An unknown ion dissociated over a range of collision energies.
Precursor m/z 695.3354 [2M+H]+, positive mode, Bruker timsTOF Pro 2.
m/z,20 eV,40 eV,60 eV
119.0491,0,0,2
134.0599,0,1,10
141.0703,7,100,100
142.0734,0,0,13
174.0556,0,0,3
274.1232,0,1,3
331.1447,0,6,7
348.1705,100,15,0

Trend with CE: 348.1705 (C21H22N3O2+) dominant early, 141.0703 (C11H9+) dominant late.
1. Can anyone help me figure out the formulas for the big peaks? 348.1705 C21H22N3O2+; 141.0703 C11H9+; 134.0599 C8H8NO+
2. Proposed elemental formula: C21H21N3O2
3. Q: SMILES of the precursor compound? c1cc(CN(C)C(=O)NCc2ccc3ccccc3c2)cc(C(N)=O)c1
